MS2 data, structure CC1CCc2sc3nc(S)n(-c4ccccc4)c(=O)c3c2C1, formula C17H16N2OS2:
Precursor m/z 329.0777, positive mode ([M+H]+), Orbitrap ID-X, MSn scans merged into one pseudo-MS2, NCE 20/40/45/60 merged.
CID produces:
**High (>30%)** 236.0199 [C11H10NOS2+]	295.0901 [C17H15N2OS+]	329.0810
**Mid (5-30%)** 77.0384 [C6H5+]	122.0057	130.0650	136.0214	194.0634
